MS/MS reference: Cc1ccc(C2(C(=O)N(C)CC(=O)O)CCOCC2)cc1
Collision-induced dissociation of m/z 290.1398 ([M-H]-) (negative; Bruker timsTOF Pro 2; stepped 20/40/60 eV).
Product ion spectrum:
**Large (>30%)** 290.140 [C16H20NO4-]
**Medium (5-30%)** 160.073, 160.078 [C10H10NO-], 189.130 [C13H17O-], 214.123 [C14H16NO-], 246.152 [C15H20NO2-]
**Small (<5%)** 88.042 [C3H6NO2-], 159.117 [C12H15-], 200.108 [C13H14NO-], 216.140 [C14H18NO-], 228.142 [C15H18NO-]
Collision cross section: 181.7
